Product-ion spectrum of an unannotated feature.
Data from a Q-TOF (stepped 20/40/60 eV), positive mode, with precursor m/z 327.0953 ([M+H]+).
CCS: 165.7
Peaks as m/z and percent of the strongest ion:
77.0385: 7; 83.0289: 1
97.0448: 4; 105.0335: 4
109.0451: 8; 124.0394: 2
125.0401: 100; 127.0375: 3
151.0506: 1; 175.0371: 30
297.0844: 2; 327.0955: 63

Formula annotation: C15H13F3N2O3. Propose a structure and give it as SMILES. O=c1c2c(ncn1Cc1cccc(F)c1OC(F)F)CCOC2.
